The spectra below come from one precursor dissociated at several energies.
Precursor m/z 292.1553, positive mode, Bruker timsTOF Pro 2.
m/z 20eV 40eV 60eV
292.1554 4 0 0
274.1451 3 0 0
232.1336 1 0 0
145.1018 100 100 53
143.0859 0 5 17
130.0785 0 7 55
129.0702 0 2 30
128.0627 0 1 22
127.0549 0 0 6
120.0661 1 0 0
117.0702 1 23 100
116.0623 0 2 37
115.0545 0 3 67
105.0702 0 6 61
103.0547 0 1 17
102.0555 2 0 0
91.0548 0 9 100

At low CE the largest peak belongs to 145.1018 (C11H13+); by high CE, 117.0702 (C9H9+) is largest.
Adduct: [M+H]+
Formula: C16H21NO4
Smiles: COC(=O)C(CO)NC(=O)C1(C)CCc2ccccc2C1
